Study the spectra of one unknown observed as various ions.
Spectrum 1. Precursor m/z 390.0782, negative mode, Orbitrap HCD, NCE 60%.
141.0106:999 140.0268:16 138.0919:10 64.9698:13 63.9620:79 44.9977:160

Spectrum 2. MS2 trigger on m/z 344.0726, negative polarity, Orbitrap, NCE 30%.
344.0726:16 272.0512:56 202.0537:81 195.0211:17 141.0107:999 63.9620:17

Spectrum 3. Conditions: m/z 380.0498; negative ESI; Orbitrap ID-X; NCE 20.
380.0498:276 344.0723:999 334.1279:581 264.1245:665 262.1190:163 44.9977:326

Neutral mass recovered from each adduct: 345.0800 from 390.0782 as [M+HCOO]-, 345.0799 from 344.0726 as [M-H]-, 345.0804 from 380.0498 as [M+Cl]-.
State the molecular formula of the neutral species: C15H20ClNO4S
Base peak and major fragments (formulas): from the [M-H]- precursor, 272.0512 C12H15ClNO2S-, 202.0537 C8H12NO3S-, 141.0107 C7H6ClO-
Structure, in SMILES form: Cc1ccc(Cl)c(OC(C)C(=O)NC2CCS(=O)(=O)CC2)c1
